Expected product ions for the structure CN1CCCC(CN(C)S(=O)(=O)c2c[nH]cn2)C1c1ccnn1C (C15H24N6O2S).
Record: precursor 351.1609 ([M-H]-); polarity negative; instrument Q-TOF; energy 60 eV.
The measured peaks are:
| m/z | rel. int. |
|---|---|
| 65.0152 | 4 |
| 66.0229 | 25 |
| 82.0180 | 100 |
| 129.9828 | 16 |
| 129.9874 | 2 |
CCS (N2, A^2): 180.0
